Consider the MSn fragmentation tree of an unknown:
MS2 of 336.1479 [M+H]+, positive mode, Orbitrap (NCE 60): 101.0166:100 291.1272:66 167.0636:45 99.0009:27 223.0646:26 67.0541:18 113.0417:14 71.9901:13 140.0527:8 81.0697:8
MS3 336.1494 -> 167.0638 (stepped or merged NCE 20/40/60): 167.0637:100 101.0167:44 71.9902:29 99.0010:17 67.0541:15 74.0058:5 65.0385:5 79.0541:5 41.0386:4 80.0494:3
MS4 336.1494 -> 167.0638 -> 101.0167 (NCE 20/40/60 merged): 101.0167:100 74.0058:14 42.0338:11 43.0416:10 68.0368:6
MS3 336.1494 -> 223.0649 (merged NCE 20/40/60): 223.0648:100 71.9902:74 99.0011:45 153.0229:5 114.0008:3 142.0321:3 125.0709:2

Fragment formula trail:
C15H22N5O2S+ -(C6H11NO)-> C9H11N4OS+
1. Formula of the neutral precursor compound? C15H21N5O2S
2. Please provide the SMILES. NC(=O)C1(O)CCN(c2nn3cc(C4CCCC4)nc3s2)CC1
